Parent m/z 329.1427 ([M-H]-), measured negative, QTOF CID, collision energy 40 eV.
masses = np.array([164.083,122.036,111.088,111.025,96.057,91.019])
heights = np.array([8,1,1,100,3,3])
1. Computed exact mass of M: 330.1492
2. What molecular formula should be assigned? C17H19FN4O2
3. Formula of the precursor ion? C17H18FN4O2-
4. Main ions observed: 164.083 C8H10N3O-, 111.025 C6H4FO-, 96.057 C4H6N3-
5. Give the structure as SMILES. Cc1cc(NC(=O)CCCOc2ccccc2F)n(CCC#N)n1
6. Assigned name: N-[1-(2-cyanoethyl)-3-methyl-1H-pyrazol-5-yl]-4-(2-fluorophenoxy)butanamide
